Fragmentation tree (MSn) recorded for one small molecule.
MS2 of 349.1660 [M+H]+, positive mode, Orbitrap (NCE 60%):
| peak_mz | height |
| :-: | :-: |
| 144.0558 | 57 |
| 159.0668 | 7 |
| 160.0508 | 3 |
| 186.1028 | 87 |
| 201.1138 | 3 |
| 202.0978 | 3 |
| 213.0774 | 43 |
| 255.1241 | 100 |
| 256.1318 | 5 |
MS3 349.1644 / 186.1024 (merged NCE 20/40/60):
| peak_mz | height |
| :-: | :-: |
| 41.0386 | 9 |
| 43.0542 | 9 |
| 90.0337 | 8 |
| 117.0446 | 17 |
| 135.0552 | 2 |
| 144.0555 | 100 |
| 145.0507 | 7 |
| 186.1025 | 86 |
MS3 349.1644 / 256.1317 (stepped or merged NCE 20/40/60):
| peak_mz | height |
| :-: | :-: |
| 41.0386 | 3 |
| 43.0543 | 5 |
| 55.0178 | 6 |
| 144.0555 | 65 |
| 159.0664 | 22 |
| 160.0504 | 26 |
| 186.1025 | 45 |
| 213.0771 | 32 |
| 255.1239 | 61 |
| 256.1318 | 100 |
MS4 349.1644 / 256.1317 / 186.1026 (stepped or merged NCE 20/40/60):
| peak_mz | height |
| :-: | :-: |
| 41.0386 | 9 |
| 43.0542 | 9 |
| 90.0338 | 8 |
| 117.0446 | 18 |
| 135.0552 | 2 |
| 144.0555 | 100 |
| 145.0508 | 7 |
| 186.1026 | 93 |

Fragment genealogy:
C20H21N4O2+, minus C6H5O gives C14H16N4O+
Neutral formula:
C20H20N4O2
What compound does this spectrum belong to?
6-[5-(1-PHENOXYETHYL)-1,2,4-OXADIAZOL-3-YL]-1-PROPYL-1H-1,3-BENZODIAZOLE
Annotation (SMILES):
CCCn1cnc2ccc(-c3noc(C(C)Oc4ccccc4)n3)cc21
